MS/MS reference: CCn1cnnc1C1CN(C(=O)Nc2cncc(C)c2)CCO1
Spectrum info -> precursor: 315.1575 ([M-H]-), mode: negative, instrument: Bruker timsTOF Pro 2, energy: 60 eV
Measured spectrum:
│ No. │ peak_mz │ I [%] │ ion │
│ 1 │ 66.034 │ 5 │ C4H4N- │
│ 2 │ 68.016 │ 14 │ C3H2NO- │
│ 3 │ 69.046 │ 12 │ C3H5N2- │
│ 4 │ 81.033 │ 37 │  │
│ 5 │ 82.041 │ 100 │ C3H4N3- │
│ 6 │ 84.046 │ 21 │ C4H6NO- │
│ 7 │ 94.041 │ 6 │ C4H4N3- │
│ 8 │ 95.048 │ 5 │  │
│ 9 │ 107.037 │ 14 │  │
│ 10 │ 107.062 │ 65 │ C6H7N2- │
│ 11 │ 108.044 │ 49 │  │
│ 12 │ 121.051 │ 7 │ C5H5N4- │
│ 13 │ 123.068 │ 40 │ C5H7N4- │
│ 14 │ 132.044 │ 4 │  │
